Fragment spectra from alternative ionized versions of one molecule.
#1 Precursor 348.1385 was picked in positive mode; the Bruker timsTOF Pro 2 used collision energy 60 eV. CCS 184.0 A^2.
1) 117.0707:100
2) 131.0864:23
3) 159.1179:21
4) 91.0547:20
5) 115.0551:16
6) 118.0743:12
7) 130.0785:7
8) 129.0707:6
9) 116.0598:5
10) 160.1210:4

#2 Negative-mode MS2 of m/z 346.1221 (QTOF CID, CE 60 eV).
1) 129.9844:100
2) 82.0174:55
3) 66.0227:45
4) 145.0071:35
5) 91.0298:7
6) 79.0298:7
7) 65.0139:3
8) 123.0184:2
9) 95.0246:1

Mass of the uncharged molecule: 347.1312 from 348.1385 as [M+H]+; 347.1294 from 346.1221 as [M-H]-.
Give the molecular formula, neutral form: C17H21N3O3S. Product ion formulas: from the [M+H]+ precursor, 159.1179 C12H15+, 131.0864 C10H11+, 117.0707 C9H9+, 115.0551 C9H7+, 91.0547 C7H7+. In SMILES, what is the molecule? CC(NC(=O)CS(=O)(=O)c1ncc[nH]1)c1ccc2c(c1)CCCC2.
